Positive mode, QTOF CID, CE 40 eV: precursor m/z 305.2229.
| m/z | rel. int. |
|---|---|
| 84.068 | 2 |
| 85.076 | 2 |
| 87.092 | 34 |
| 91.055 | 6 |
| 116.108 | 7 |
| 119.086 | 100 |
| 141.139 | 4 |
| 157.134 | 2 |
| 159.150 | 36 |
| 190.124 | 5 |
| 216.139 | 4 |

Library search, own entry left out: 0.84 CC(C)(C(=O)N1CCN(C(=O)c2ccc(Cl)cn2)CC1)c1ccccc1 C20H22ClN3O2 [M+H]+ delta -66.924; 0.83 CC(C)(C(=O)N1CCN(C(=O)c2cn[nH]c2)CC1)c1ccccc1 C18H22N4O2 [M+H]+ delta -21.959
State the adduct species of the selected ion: [M+H]+
Composition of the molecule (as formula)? C18H28N2O2
Main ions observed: 216.139 C14H18NO+; 190.124 C12H16NO+; 159.150 C8H19N2O+; 141.139 C8H17N2+; 119.086 C9H11+; 116.108 C6H14NO+; 91.055 C7H7+; 87.092 C4H11N2+
Annotated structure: CCC(CO)N1CCN(C(=O)Cc2cc(C)ccc2C)CC1
